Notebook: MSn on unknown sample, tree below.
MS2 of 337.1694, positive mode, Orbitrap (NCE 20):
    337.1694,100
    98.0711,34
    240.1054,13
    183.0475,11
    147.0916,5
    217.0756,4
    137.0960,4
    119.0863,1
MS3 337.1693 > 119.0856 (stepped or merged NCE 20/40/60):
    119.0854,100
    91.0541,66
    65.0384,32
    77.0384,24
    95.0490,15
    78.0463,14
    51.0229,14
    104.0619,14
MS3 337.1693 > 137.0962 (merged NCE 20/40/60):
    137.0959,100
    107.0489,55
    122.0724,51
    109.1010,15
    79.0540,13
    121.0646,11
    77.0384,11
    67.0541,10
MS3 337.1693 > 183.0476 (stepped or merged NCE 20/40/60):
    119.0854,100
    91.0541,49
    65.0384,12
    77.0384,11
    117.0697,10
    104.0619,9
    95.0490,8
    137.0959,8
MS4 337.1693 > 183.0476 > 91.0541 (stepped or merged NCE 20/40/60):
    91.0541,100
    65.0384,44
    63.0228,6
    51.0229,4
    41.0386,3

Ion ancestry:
C16H25N4O2S+ -(C7H14N4O2S)-> C9H11+
C16H25N4O2S+ -(C7H14N4)-> C9H11O2S+
Identify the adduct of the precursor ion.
[M+H]+
Best-fit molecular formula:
C16H24N4O2S
Propose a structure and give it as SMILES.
Cc1cc(C)c(S(=O)(=O)NCC(C)n2nc(C)nc2C)c(C)c1
